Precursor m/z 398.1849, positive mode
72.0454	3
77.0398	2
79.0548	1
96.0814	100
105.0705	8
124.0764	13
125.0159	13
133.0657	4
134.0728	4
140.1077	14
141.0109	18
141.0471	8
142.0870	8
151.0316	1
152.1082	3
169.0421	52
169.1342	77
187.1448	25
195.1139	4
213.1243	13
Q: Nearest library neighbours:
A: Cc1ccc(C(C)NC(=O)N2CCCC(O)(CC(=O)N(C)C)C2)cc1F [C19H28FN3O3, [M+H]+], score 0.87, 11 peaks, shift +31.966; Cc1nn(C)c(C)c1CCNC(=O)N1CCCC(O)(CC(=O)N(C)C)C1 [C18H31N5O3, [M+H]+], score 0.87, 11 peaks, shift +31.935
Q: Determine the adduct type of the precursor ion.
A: [M+H]+
Q: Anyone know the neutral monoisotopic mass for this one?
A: 397.1768
Q: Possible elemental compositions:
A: C19H28ClN3O4 (+2.0 ppm), C17H25ClFN7O (-4.3 ppm), C14H25F6N3O3 (-6.0 ppm), C16H28FNO9 (+7.1 ppm), C14H24N9O3P (+9.2 ppm); 86 CHNOPSFCl formulas within 10 ppm
Q: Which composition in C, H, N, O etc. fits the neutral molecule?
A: C19H28ClN3O4
Q: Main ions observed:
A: 169.1342 C9H17N2O+; 169.0421 C9H10ClO+; 96.0814 C6H10N+
Q: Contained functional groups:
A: amide; alcohol; urea; benzene ring; piperidine; aryl chloride
Q: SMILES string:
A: CCOc1cc(Cl)ccc1CNC(=O)N1CCCC(O)(CC(=O)N(C)C)C1
Q: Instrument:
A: Bruker timsTOF Pro 2
Q: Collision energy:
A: 40 eV
Q: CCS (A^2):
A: 190.4
